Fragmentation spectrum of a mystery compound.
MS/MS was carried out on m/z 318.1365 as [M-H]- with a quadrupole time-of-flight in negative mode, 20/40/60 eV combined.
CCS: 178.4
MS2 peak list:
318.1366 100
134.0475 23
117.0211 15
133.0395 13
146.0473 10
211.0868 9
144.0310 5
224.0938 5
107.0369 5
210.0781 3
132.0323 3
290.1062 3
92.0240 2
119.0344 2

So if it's [M-H]-, the molecule itself is 318.1365 + 1.0073 = 319.1438 Da.
Mass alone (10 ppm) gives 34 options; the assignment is C18H17N5O, error +1.5 ppm, RDBE 13.
The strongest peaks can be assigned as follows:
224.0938 C12H10N5-, loss of C6H6O
210.0781 C11H8N5-, loss of C7H8O
146.0473 C6H4N5-, loss of C12H12O
144.0310 C6H2N5-, loss of C12H14O
134.0475 C5H4N5-, loss of C13H12O; deprotonated adenine
117.0211 C5HN4-, loss of C13H15NO
Verdict: C1=CC2(CCCN(c3ncnc4nc[nH]c34)C2)Oc2ccccc21 (formula C18H17N5O).
